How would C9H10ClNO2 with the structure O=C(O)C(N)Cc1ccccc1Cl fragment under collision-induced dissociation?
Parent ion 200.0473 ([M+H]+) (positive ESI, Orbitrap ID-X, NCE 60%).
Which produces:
77.0383[3]|91.0540[51]|92.0618[3]|95.0489[5]|102.0462[5]|104.0493[4]|117.0572[9]|118.0650[81]|119.0728[100]|137.0152[3]|154.0419[10]
